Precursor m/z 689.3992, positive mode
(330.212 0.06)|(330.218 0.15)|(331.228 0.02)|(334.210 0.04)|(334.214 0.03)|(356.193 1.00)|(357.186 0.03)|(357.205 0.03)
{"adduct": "[2M+Na]+", "formula": "C18H27N3O3", "instrument": "Bruker timsTOF Pro 2", "collision_energy": "20 eV", "ccs": "253.7"}
